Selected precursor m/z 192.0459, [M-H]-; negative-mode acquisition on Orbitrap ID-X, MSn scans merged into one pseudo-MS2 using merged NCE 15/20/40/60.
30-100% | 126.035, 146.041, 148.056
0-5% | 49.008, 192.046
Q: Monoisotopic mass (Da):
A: 193.0539
Q: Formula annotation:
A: C10H8FNO2
Q: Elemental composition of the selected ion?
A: C10H7FNO2-
Q: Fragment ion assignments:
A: 148.056 C9H7FN-, 146.041 C9H5FN-, 126.035 C9H4N-
Q: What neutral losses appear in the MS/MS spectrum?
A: CO2 (carbon dioxide) to 148.056, CH2O2 (formic acid (or H2O + CO)) to 146.041
Q: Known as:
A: 5-Fluoroindole-3-acetic acid
Q: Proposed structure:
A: O=C(O)Cc1c[nH]c2ccc(F)cc12
